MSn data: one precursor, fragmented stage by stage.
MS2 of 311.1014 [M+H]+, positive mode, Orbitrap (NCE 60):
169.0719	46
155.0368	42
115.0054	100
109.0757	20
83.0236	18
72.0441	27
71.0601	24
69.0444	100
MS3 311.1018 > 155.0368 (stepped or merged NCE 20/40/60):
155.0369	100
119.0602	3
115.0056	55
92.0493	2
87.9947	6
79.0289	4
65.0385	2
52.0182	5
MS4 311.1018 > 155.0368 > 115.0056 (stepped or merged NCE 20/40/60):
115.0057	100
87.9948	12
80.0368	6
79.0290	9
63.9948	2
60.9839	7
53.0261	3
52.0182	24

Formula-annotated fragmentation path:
C12H16ClN6O2+ -(C5H8N4O2)-> C7H8ClN2+ -(C3H4)-> C4H4ClN2+
Q: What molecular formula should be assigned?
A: C12H15ClN6O2
Q: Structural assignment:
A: COc1nc(OC)nc(N2CC(Cn3cc(Cl)cn3)C2)n1
